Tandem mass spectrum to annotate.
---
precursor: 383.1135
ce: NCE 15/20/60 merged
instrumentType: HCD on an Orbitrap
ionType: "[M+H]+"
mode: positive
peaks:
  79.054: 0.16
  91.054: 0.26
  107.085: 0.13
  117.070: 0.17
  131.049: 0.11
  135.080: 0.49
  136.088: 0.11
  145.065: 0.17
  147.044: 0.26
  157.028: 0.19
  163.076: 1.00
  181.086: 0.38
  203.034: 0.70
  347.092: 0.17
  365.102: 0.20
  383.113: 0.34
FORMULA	C21H18O7
NAME	2',3'-Epoxyindicolactone
SMILES	o1c(=O)ccc2cc3ccoc3c(OCC3OC3(C)CC3C=C(C)C(=O)O3)c12
